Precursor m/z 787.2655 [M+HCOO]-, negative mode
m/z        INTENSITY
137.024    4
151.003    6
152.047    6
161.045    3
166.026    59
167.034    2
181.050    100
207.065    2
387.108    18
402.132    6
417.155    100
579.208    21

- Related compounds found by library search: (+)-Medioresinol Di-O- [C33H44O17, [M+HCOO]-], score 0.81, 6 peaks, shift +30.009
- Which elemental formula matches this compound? C34H46O18
- What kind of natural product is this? Shikimates and Phenylpropanoids / Lignans
- Putative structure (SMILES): COc1cc(C2OCC3C(c4cc(OC)c(OC5OC(CO)C(O)C(O)C5O)c(OC)c4)OCC23)cc(OC)c1OC1OC(CO)C(O)C(O)C1O
- What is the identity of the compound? Liriodendrin
- What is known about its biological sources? Eleutherococcus senticosus, Viscum album, Kalopanax septemlobus and 28 more
- Instrument: Orbitrap ID-X, MSn scans merged into one pseudo-MS2
- CE: merged NCE 15/20/40/60
